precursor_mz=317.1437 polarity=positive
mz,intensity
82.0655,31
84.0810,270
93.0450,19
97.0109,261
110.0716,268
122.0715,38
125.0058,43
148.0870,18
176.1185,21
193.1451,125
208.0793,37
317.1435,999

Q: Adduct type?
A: [M+H]+
Q: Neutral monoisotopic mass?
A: 316.1358
Q: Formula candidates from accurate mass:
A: C16H20N4OS (+2.0 ppm), C11H15F3N8 (-2.4 ppm), C21H17FN2 (-3.6 ppm), C18H18F2N2O (-7.3 ppm), C12H22F2O7 (+9.7 ppm); 43 CHNOPSFCl formulas within 10 ppm
Q: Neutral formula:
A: C16H20N4OS
Q: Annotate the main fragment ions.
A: 193.1451 C10H17N4+; 125.0058 C6H5OS+; 110.0716 C5H8N3+; 97.0109 C5H5S+; 84.0810 C5H10N+
Q: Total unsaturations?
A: 9
Q: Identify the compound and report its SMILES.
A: Cc1ccc(NC2CCN(C(=O)Cc3cccs3)CC2)nn1
Q: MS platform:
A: Bruker timsTOF Pro 2
Q: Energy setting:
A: stepped 20/40/60 eV
Q: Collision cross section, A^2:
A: 166.8
